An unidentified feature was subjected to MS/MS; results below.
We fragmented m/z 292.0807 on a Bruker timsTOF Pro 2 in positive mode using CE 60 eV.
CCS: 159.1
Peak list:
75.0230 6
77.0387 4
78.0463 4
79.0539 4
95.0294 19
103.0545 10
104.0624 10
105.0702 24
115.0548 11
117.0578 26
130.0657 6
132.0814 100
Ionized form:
[M+H]+
What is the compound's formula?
C15H14FNO2S
What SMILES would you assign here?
O=S(=O)(c1cccc(F)c1)N1CCc2ccccc2C1
